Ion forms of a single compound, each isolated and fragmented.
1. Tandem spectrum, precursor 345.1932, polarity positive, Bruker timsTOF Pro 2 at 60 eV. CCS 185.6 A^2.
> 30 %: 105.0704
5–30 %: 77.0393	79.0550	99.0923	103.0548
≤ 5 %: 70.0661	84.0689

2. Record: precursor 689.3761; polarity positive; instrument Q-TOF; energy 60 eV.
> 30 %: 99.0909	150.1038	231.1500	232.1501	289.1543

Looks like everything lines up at 344.1859 from 345.1932 as [M+H]+, 344.1844 from 689.3761 as [2M+H]+ neutral.
Determine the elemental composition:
C18H24N4O3
Label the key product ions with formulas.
from the [2M+H]+ precursor, 231.1500 C14H19N2O+; 150.1038 C8H12N3+; 99.0909 C5H11N2+
Translate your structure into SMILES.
COCc1noc(CN2CCN(C(=O)C(C)c3ccccc3)CC2)n1
